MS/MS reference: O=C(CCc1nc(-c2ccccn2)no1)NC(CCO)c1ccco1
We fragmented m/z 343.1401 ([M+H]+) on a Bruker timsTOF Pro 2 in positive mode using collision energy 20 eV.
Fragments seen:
**abundant (over 30%)** 95.050,125.060,219.088
**less abundant (5 to 30%)** 81.034,107.050,120.056,174.067,202.062,325.130
**low abundance (up to 5%)** 257.104,343.142
